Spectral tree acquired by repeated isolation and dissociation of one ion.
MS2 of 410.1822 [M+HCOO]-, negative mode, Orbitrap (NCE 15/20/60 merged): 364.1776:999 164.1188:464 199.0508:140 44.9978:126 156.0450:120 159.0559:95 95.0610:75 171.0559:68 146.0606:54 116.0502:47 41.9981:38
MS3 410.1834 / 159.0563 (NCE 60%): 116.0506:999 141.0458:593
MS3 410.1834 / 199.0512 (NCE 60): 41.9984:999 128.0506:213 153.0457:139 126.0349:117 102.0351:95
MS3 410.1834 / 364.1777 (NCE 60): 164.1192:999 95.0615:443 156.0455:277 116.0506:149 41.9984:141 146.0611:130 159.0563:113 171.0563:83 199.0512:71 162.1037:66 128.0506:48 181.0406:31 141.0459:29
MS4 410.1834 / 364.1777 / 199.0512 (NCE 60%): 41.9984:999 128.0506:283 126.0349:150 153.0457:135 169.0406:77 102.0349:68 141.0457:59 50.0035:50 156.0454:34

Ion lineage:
C21H24N5O4-, minus C12H17N3O3 gives C9H7N2O-
C21H24N5O4-, minus C10H17N3O2 gives C11H7N2O2-
C21H24N5O4-, minus CH2O2 gives C20H22N5O2-, minus C9H15N3 gives C11H7N2O2-
Composition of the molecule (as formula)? C20H23N5O2. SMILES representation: Cc1cc(C2CCCN(C(=O)Cn3cc(C(N)=O)c4ccccc43)C2)n[nH]1.
